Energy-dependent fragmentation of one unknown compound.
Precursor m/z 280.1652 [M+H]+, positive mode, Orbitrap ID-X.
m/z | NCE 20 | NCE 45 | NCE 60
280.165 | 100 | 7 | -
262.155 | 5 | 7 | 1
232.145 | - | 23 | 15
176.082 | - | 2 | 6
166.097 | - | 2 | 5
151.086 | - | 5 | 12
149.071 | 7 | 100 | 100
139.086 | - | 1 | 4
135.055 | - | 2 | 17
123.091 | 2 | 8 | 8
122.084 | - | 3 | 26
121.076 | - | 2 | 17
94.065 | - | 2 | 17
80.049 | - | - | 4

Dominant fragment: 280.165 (C14H22N3O3+) at low energy, 149.071 (C8H9N2O+) at high energy.
1. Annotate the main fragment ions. 232.145 C13H18N3O+; 151.086 C8H11N2O+; 149.071 C8H9N2O+; 135.055 C7H7N2O+; 122.084 C7H10N2+; 121.076 C7H9N2+; 94.065 C6H8N+
2. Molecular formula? C14H21N3O3
3. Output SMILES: CN(C)c1ccc(C(=O)NCC2(O)CCOCC2)cn1
